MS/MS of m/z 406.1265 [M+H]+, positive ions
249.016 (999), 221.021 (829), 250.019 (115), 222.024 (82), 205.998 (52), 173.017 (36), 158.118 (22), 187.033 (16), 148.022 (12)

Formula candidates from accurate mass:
C16H16FN7O5 (-1.2 ppm), C18H19F4NO5 (-1.8 ppm), C19H23N3O3S2 (+2.8 ppm), C27H16FNO2 (+6.7 ppm), C15H25ClN5O2PS (+9.2 ppm); 157 CHNOPSFCl formulas within 10 ppm
Identify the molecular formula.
C19H23N3O3S2
Formula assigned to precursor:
C19H24N3O3S2+
Which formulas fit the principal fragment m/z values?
249.016 C11H9N2OS2+; 221.021 C10H9N2S2+; 205.998 C9H6N2S2+; 173.017 C9H5N2S+
Give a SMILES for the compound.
c1(SCC(=O)N2CCC(C(=O)OCC)CC2)ncnc2sc3c(c12)CCC3
Instrument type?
Bruker timsTOF Pro 2
Collision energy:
40 eV
Collision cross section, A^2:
199.2
